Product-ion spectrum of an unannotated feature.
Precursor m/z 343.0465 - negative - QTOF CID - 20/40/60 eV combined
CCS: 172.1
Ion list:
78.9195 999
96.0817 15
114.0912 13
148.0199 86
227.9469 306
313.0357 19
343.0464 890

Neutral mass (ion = [M-H]-): 343.0465 + 1.0073 = 344.0538 Da.
The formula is C14H18BrFN2O2 (+0.6 ppm, RDBE 6).
What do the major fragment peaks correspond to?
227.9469 C8H4BrFNO-, loss of C6H13NO
148.0199 C8H3FNO-, loss of C6H14BrNO
78.9195 Br-, loss of C14H17FN2O2; bromide
Fragmentation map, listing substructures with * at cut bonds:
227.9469 *C(=O)NCc1cc(F)ccc1Br
148.0199 *C(=O)NCc1cc(F)ccc1*
The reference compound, CC1CCN(C(=O)NCc2cc(F)ccc2Br)C1CO, has the formula C14H18BrFN2O2.
Isomeric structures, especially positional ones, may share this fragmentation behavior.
